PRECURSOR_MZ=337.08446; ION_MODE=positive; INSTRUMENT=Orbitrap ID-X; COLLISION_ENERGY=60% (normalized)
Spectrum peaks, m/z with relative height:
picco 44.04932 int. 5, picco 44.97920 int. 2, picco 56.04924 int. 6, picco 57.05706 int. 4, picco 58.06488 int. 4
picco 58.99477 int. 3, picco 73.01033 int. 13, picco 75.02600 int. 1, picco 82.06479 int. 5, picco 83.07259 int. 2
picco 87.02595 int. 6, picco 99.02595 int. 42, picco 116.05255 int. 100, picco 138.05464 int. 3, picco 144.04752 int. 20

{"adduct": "[M+H]+", "candidate_formulas": "C10H17ClN6O3S (+0.1 ppm), C15H16N2O5S (-2.4 ppm), C10H19F2O8P (-4.1 ppm); 50 CHNOPSFCl formulas within 5 ppm", "formula": "C15H16N2O5S", "groups": "amide, imide, thioether, benzene ring", "smiles": "CC1SC(C)C(=O)N(CC(=O)Nc2ccc3c(c2)OCO3)C1=O"}
